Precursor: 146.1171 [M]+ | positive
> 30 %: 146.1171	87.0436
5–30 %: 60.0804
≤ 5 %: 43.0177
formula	C7H16NO2+
precursor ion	C7H16NO2+
fragments	87.0436 C4H7O2+, 60.0804 C3H10N+
instrument	Orbitrap ID-X
collision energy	15% (normalized)
